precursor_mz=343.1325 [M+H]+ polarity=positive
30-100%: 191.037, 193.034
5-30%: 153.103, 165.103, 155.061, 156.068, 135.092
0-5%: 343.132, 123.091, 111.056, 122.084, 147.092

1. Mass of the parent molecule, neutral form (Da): 342.1247
2. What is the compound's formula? C18H19ClN4O
3. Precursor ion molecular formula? C18H20ClN4O+
4. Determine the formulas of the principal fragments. 191.037 C10H8ClN2+; 165.103 C9H13N2O+; 153.103 C8H13N2O+
5. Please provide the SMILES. C1COC(c2nccn2C)C1CNc1ccnc2c(Cl)cccc12
6. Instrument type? Bruker timsTOF Pro 2
7. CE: 40 eV
8. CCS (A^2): 176.9
